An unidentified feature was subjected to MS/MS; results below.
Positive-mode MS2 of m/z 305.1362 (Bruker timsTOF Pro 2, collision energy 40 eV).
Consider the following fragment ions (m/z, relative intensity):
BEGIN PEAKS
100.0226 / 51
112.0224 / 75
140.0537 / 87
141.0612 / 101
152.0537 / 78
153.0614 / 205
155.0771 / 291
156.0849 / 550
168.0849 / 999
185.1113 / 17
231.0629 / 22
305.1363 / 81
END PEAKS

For [M+H]+ the neutral molecule weighs 305.1362 - 1.0073 = 304.1289.
formula_candidates=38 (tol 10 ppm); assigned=C13H24N2O2S2; error=+3.3 ppm; rdbe=3
Observed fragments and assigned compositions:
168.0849 C9H14NS+, loss of C4H11NO2S
156.0849 C8H14NS+, loss of C5H11NO2S
155.0771 C8H13NS+, loss of C5H12NO2S
153.0614 C8H11NS+, loss of C5H14NO2S
152.0537 C8H10NS+, loss of C5H15NO2S
141.0612 C7H11NS+, loss of C6H14NO2S
140.0537 C7H10NS+, loss of C6H15NO2S
112.0224 C5H6NS+, loss of C8H19NO2S
100.0226 C4H6NS+, loss of C9H19NO2S
For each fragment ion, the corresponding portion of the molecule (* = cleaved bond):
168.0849 *CCc1nc(C(C)(C)C)cs1
156.0849 *Cc1nc(C(C)(C)C)cs1
155.0771 *Cc1nc(C(C)(C)C)cs1
153.0614 *Cc1nc(C(C)(C)C)cs1
The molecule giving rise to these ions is CCCCS(=O)(=O)NCCc1nc(C(C)(C)C)cs1 (C13H24N2O2S2).
